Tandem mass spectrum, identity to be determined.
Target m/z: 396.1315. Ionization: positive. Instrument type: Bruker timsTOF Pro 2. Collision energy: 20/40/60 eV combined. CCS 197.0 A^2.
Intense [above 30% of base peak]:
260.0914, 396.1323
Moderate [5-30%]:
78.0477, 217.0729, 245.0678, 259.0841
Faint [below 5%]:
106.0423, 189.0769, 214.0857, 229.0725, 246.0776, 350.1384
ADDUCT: [M+H]+
FORMULA: C19H17N5O5
RDBE: 14
NAME: 8,9-dimethoxy-2-methyl-6-[(4-nitrophenyl)methyl]-5H,6H-[1,2,4]triazolo[1,5-c]quinazolin-5-one
SMILES: COc1cc2c(cc1OC)n(Cc1ccc([N+](=O)[O-])cc1)c(=O)n1nc(C)nc21
